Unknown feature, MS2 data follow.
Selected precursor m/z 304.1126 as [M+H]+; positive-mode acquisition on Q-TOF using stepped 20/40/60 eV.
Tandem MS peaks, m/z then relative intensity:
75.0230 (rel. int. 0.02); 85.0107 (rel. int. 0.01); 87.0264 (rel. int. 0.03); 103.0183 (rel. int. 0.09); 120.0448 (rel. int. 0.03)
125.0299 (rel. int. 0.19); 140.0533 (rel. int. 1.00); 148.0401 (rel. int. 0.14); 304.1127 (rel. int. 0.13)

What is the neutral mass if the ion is [M+H]+? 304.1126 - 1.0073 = 303.1053 Da.
Formula: C15H17N3O2S, +3.9 ppm, RDBE 9 (one of 47 candidates at 10 ppm).
The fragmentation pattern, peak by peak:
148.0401 C8H6NO2+, loss of C7H12N2S
140.0533 C7H10NS+, loss of C8H8N2O2
125.0299 C6H7NS+, loss of C9H11N2O2
103.0183 C7H3O+, loss of C8H15N3OS
Formula C15H17N3O2S - structure c1(C(=O)NC(C)c2nc(CC)cs2)ccc(C(N)=O)cc1.
Stereochemistry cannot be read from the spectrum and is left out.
